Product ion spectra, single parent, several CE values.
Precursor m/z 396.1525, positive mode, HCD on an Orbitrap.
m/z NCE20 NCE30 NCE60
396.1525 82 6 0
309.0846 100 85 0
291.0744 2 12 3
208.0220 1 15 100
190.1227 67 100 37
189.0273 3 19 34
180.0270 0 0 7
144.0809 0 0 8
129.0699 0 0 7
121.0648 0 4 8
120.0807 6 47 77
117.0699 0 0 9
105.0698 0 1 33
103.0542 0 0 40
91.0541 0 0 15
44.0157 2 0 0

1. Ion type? [M+H]+
2. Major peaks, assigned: 309.0846 C15H12F3N2O2+; 291.0744 C15H10F3N2O+; 190.1227 C12H16NO+; 189.0273 C7H4F3N2O+; 120.0807 C8H10N+; 105.0698 C8H9+; 103.0542 C8H7+; 91.0541 C7H7+
3. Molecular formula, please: C19H20F3N3O3
4. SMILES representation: O=C(NC(CN1CCOCC1)c1ccccc1)c1cc(C(F)(F)F)c[nH]c1=O
